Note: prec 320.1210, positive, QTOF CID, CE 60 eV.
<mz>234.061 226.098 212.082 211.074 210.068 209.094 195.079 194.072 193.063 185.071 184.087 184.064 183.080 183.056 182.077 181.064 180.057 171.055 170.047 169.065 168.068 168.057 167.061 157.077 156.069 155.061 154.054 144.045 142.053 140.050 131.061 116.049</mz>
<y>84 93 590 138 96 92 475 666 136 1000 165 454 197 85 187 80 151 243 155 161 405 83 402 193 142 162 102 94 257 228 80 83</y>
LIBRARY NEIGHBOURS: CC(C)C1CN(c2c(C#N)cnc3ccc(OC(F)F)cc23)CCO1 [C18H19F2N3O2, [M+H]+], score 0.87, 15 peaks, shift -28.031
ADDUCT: [M+H]+
FORMULA: C16H15F2N3O2
FRAGMENTS: 212.082 C12H10N3O+; 194.072 C12H8N3+; 184.087 C11H10N3+; 171.055 C10H7N2O+; 155.061 C10H7N2+
RDBE: 10
SMILES: CC1CN(c2c(C#N)cnc3ccc(OC(F)F)cc23)CCO1
NAME: 6-(difluoromethoxy)-4-(2-methylmorpholin-4-yl)quinoline-3-carbonitrile
